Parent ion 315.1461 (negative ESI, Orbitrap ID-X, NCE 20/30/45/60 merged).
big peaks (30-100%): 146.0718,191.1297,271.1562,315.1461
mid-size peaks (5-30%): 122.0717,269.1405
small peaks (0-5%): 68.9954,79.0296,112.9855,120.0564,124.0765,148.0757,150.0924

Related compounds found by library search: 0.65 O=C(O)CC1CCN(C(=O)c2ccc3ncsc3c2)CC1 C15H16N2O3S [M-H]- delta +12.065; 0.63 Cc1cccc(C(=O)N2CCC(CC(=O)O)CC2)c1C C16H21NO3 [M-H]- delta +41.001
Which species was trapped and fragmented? [M-H]-
Neutral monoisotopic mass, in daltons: 316.1535
Possible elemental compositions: C16H20N4O3 (-0.5 ppm), C11H21ClN8O (+2.2 ppm), C9H26ClN6O2P (-3.0 ppm); 19 CHNOPSFCl formulas within 5 ppm
MolecularFormula: C16H20N4O3
Annotated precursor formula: C16H19N4O3-
Major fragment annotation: 271.1562 C15H19N4O-, 269.1405 C15H17N4O-, 191.1297 C10H15N4-, 146.0718 C8H8N3-, 124.0765 C7H10NO-
Neutral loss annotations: CO2 (carbon dioxide) to 271.1562; CH2O2 (formic acid (or H2O + CO)) to 269.1405
Predicted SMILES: Cc1nn(C)c2ncc(C(=O)N3CCCC(CC(=O)O)C3)cc12
Name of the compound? 2-(1-{1,3-dimethyl-1H-pyrazolo[3,4-b]pyridine-5-carbonyl}piperidin-3-yl)acetic acid
